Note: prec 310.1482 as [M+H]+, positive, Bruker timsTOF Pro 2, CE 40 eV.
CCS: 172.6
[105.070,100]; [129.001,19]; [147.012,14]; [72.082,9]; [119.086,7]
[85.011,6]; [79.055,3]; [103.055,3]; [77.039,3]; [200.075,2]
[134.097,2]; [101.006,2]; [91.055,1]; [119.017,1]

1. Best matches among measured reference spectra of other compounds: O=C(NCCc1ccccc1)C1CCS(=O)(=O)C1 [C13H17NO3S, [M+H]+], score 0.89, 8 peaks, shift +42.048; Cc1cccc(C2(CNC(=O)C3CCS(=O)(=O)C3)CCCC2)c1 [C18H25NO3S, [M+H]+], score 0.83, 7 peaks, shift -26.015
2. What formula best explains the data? C16H23NO3S
3. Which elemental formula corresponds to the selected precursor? C16H24NO3S+
4. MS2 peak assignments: 147.012 C5H7O3S+, 129.001 C5H5O2S+, 72.082 C4H10N+
5. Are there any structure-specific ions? 77.039 = phenyl
6. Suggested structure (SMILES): Cc1ccccc1C(C)(C)CNC(=O)C1CCS(=O)(=O)C1
